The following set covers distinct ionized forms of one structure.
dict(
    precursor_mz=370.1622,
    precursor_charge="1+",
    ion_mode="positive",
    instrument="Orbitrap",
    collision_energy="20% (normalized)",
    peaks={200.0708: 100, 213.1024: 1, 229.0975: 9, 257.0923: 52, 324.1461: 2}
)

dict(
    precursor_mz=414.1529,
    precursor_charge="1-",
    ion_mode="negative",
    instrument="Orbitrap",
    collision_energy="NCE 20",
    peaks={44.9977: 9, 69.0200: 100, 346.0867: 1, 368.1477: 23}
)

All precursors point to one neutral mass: 369.1549 from 370.1622 as [M+H]+, 369.1547 from 414.1529 as [M+HCOO]-.
Which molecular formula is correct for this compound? C17H19N7O3. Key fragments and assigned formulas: from the [M+HCOO]- precursor, 368.1477 C17H18N7O3-; 69.0200 CHN4-. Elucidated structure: CC12CCC(=O)N1c1ccccc1C(=O)N2CC(=O)NCCn1ncnn1.
